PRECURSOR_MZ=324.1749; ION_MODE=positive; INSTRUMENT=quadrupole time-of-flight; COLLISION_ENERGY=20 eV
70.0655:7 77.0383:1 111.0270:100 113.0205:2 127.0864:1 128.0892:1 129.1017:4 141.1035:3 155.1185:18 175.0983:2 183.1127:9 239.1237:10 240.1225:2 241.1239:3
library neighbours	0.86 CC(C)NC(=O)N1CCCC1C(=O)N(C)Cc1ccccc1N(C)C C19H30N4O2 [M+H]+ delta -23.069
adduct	[M+H]+
neutral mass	323.1667
candidate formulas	C16H22F5N (+1.2 ppm), C14H19F2N7 (+1.9 ppm), C16H25N3O2S (+2.7 ppm), C18H23F2NO2 (-6.4 ppm), C21H25NS (-9.7 ppm); 28 CHNOPSFCl formulas within 10 ppm
formula	C16H25N3O2S
fragments	239.1237 C12H19N2OS+, 155.1185 C8H15N2O+, 111.0270 C6H7S+
smiles	Cc1ccsc1CN(C)C(=O)C1CCCN1C(=O)NC(C)C
